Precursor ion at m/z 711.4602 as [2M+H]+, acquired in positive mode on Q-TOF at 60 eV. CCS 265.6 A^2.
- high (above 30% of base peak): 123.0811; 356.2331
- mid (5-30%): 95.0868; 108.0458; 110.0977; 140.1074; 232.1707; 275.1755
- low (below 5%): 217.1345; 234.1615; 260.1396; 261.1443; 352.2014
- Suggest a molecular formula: C21H29N3O2
- Name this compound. N-(1-{bicyclo[4.1.0]heptane-1-carbonyl}-octahydrocyclopenta[b]pyrrol-3a-yl)-1-methyl-1H-pyrrole-2-carboxamide
- Can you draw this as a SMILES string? Cn1cccc1C(=O)NC12CCCC1N(C(=O)C13CCCCC1C3)CC2
